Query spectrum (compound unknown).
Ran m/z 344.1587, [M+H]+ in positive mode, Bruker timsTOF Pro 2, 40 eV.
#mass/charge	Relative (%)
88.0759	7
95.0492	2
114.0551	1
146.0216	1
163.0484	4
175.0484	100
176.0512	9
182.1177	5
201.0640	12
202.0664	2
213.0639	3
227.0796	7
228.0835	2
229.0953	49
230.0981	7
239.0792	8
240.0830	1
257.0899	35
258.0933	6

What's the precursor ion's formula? C16H21F3N3O2+. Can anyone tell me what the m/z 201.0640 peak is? C9H8F3N2+. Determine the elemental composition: C16H20F3N3O2. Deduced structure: O=C(C1CCN(c2cc(C(F)(F)F)ccn2)CC1)N1CCOCC1. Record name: 4-{1-[4-(trifluoromethyl)pyridin-2-yl]piperidine-4-carbonyl}morpholine.
